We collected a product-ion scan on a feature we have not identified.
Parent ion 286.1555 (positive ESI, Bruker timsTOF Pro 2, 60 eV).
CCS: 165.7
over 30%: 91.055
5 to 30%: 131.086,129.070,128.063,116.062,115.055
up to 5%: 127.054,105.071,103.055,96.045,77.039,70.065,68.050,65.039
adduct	[M+H]+
neutral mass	285.1477
fragments	131.086 C10H11+, 129.070 C10H9+, 128.063 C10H8+, 116.062 C9H8+, 115.055 C9H7+, 103.055 C8H7+, 96.045 C5H6NO+, 91.055 C7H7+
diagnostic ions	91.055 = benzyl/tropylium, 77.039 = phenyl, 70.065 = pyrrolinium (proline/pyrrolidine immonium)
formula	C16H19N3O2
smiles	Cc1cc(CNC(=O)N2CCCC2c2ccccc2)on1
